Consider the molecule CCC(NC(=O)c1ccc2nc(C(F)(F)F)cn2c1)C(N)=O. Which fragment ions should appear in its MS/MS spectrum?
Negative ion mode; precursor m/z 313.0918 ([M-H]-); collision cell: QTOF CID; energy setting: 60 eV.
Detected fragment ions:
big peaks (above 30% of base peak): 88.001	185.034 [C8H4F3N2-]. mid-size peaks (5-30%): 98.004	138.016	145.021 [C8H2FN2-]	165.026 [C8H3F2N2-]. small peaks (below 5%): 122.060	164.018 [C8H2F2N2-]	212.044 [C9H5F3N3-].
Collision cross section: 169.0
